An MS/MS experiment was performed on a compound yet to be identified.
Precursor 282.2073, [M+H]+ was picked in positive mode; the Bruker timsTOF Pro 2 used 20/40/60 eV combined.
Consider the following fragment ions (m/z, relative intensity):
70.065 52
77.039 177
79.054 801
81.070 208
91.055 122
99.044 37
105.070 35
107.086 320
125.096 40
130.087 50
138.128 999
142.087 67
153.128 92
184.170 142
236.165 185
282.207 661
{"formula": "C16H27NO3", "groups": "amide", "smiles": "CCOC1CC(N(C)C(=O)C2CCOC2)C12CCCC2"}
